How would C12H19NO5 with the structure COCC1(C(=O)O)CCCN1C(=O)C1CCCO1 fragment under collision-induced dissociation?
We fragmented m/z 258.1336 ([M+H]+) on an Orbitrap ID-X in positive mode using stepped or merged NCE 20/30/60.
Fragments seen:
41.0384 7
43.0541 10
55.0540 4
56.0492 7
71.0489 68
82.0648 38
84.0805 3
85.0645 3
100.0754 17
110.0598 5
114.0912 67
128.0705 32
156.0655 13
160.0969 100
212.1283 21
226.1077 68
258.1336 14
